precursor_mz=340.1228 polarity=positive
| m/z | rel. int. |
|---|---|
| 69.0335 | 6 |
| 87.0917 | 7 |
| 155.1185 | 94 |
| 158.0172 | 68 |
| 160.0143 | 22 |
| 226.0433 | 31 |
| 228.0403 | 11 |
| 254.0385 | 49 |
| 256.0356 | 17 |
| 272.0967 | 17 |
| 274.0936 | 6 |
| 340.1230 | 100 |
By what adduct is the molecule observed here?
[M+H]+
Which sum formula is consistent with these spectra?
C16H19ClFN3O2
Ion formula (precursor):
C16H20ClFN3O2+
Structure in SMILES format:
O=C(CNc1c(F)cccc1Cl)N1CCN(C(=O)C2CC2)CC1
Instrument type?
Bruker timsTOF Pro 2
CE:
20 eV
Collision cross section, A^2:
170.3
